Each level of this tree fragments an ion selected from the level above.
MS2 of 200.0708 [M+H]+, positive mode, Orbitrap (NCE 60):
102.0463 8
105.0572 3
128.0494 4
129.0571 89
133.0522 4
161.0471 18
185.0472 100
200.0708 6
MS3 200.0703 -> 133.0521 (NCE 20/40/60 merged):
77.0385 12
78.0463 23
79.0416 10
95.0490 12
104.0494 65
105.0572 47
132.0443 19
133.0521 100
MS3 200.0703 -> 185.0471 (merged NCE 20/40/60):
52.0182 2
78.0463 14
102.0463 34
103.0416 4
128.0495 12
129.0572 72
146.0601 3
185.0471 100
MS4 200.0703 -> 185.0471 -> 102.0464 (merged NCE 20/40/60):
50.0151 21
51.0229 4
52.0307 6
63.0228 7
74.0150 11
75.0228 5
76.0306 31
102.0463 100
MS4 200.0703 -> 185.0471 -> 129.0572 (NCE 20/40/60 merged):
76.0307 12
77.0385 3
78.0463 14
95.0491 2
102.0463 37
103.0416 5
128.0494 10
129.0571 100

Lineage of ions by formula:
C12H10NO2+ -(CH3)-> C11H7NO2+ -(C2O2)-> C9H7N+
1. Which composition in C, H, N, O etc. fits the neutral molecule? C12H9NO2
2. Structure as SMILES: c1coc2nc3ccccc3c(OC)c12
3. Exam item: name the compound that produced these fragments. Dictamnine
